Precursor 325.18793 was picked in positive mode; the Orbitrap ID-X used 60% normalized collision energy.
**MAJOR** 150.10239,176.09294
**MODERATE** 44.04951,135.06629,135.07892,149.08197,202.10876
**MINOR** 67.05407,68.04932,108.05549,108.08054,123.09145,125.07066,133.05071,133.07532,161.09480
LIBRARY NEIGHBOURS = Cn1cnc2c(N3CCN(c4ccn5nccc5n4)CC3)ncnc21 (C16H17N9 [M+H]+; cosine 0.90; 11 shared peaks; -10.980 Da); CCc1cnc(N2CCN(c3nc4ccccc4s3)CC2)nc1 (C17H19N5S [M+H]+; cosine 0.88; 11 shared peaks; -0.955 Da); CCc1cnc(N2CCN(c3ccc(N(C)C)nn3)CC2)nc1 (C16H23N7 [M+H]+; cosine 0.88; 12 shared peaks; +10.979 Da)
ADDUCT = [M+H]+
FORMULA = C16H20N8
PRECURSOR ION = C16H21N8+
FRAGMENTS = 176.09294 C8H10N5+, 150.10239 C8H12N3+, 135.07892 C7H9N3+
RDBE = 11
SMILES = CCc1cnc(N2CCN(c3ncnc4c3ncn4C)CC2)nc1
NAME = 6-[4-(5-ethylpyrimidin-2-yl)piperazin-1-yl]-9-methyl-9H-purine
